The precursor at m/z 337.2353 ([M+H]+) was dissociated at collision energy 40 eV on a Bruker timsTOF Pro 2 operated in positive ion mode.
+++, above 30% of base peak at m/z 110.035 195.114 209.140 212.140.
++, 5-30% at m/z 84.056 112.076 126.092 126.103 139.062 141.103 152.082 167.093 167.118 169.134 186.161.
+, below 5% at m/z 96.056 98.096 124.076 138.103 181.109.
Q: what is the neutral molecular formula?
C16H28N6O2
Translate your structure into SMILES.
CC(C)n1nccc1NC(=O)NCCCN1CCC(C(N)=O)CC1
